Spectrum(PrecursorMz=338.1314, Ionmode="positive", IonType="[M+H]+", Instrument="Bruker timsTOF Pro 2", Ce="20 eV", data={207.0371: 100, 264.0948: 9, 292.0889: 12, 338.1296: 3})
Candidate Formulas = C16H17F2N3O3 (+1.0 ppm), C18H21ClFNO2 (-1.1 ppm), C11H21ClFN7S (-3.1 ppm), C12H21F5NO2P (+3.3 ppm), C14H17ClFN7 (+6.9 ppm); 61 CHNOPSFCl formulas within 10 ppm
Formula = C16H17F2N3O3
Precursor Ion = C16H18F2N3O3+
Neutral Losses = C2H6O (ethanol) to 292.0889
Rdbe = 9
Smiles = CCOC(=O)C(C)N(C)C(=O)c1cnn(-c2ccc(F)cc2F)c1
Name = ethyl 2-{1-[1-(2,4-difluorophenyl)-1H-pyrazol-4-yl]-N-methylformamido}propanoate
